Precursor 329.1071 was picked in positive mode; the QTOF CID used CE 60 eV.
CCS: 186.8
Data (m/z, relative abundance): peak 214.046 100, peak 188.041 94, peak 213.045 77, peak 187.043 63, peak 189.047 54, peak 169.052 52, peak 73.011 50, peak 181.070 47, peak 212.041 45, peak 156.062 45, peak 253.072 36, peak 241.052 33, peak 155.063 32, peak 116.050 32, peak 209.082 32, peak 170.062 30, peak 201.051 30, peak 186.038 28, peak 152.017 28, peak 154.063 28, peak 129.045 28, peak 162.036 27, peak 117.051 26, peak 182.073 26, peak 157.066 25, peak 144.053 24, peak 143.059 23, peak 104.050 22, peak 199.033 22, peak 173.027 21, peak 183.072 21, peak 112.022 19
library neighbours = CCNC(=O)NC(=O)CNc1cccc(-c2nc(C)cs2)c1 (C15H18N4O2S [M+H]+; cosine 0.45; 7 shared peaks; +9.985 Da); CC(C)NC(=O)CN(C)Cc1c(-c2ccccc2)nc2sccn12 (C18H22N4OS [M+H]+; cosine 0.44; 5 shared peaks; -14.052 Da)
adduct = [M+H]+
candidate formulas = C16H16N4O2S (+1.3 ppm), C10H18ClF5N2O2 (+6.5 ppm), C10H21ClN4O4S (+8.0 ppm); 73 CHNOPSFCl formulas within 10 ppm
formula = C16H16N4O2S
fragments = 112.022 C5H6NS+
smiles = OC(=O)c1cc(C=Cc2ncc(C)s2)nc2c1cnn2C(C)C
